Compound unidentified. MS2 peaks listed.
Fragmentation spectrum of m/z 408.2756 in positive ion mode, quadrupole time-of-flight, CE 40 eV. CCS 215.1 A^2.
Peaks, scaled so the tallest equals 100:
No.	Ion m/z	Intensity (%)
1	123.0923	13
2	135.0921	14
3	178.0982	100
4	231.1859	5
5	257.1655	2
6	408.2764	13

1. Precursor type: [M+H]+
2. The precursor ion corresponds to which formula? C24H34N5O+
3. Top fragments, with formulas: 231.1859 C15H23N2+; 178.0982 C9H12N3O+; 135.0921 C8H11N2+; 123.0923 C7H11N2+
4. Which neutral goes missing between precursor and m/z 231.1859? C9H11N3O
5. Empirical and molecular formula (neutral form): C24H33N5O
6. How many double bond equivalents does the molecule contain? 11
7. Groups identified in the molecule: tertiary amine; urea; benzene ring; piperidine; pyrrolidine; imidazole
8. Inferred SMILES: O=C(NCc1cnc2n1CCCC2)N1CCC2(CCN(Cc3ccccc3)CC2)C1
